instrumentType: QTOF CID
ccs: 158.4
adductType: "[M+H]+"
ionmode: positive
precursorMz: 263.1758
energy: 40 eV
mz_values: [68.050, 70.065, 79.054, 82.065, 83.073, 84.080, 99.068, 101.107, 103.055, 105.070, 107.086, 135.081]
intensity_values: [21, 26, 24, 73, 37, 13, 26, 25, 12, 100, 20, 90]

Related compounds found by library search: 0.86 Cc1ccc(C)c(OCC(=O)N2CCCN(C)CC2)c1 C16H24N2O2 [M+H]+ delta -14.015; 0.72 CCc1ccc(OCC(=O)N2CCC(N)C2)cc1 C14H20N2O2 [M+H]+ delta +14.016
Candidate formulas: C15H22N2O2 (+1.5 ppm), C13H27O3P (-4.8 ppm), C14H27ClO2 (-5.5 ppm); 7 CHNOPSFCl formulas within 10 ppm
Give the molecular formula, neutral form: C15H22N2O2
Main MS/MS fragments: 135.081 C9H11O+; 105.070 C8H9+; 83.073 C5H9N+; 82.065 C5H8N+; 70.065 C4H8N+
Suggested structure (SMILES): Cc1ccc(OCC(=O)N2CCCNCC2)c(C)c1
